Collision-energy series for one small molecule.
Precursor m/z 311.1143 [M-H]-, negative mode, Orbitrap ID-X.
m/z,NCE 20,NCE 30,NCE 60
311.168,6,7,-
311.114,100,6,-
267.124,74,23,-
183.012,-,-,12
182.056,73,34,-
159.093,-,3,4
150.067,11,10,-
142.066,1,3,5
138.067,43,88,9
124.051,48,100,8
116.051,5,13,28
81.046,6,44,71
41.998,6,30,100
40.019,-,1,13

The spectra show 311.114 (C16H15N4O3-) as the strongest signal at low energy, with 41.998 (CNO-) taking its place at high energy.
Annotate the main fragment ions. 267.124 C15H15N4O-, 182.056 C7H8N3O3-, 150.067 C7H8N3O-, 138.067 C6H8N3O-, 124.051 C5H6N3O-, 116.051 C8H6N-, 81.046 C4H5N2-, 41.998 CNO-. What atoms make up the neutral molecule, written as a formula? C16H16N4O3. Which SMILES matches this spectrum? Cc1cc(C(=O)NC(Cc2c[nH]c3ccccc23)C(=O)O)n[nH]1.
